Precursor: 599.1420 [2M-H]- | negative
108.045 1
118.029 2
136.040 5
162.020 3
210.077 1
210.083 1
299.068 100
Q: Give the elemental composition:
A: C15H12N2O5
Q: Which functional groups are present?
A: carboxylic acid; amide; nitro; benzene ring
Q: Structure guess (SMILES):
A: Cc1cc(C(=O)Nc2cccc(C(=O)O)c2)ccc1[N+](=O)[O-]
Q: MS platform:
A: Bruker timsTOF Pro 2
Q: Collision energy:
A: 20/40/60 eV combined
Q: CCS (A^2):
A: 242.7
